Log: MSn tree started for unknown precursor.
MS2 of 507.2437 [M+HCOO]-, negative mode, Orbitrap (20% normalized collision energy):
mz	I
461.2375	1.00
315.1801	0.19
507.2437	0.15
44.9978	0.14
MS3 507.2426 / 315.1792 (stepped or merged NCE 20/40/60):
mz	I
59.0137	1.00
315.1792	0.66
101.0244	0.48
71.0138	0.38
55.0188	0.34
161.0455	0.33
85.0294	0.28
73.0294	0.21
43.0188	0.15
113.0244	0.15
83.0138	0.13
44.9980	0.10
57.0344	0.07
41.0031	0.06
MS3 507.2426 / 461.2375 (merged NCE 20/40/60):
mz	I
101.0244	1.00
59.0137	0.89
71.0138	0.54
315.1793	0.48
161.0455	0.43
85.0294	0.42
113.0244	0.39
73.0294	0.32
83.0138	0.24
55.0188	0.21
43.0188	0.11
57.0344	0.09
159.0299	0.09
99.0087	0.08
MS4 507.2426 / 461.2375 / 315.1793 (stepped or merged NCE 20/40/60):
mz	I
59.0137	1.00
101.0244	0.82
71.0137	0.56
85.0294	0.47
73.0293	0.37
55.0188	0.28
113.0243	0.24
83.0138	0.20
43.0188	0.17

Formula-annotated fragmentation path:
C23H39O12-, minus C7H12O6 gives C16H27O6-
C23H39O12-, minus CH2O2 gives C22H37O10-, minus C6H10O4 gives C16H27O6-
Which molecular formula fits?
C22H38O10
Compound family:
Lipids and lipid-like molecules > Prenol lipids
Structure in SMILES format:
CC1OC(OCC2OC(OCC3CCC4CC3C4(C)C)C(O)C(O)C2O)C(O)C(O)C1O
